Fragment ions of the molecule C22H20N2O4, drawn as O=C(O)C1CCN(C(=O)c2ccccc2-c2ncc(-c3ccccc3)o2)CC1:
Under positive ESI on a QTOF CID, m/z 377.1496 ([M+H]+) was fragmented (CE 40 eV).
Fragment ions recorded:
+++ > 30 % at m/z 248.0712 [C16H10NO2+].
++ 5–30 % at m/z 105.0342 [C7H5O+]	221.0616.
+ ≤ 5 % at m/z 104.0263 [C7H4O+]	220.0763 [C15H10NO+]	193.0659.
CCS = 191.3
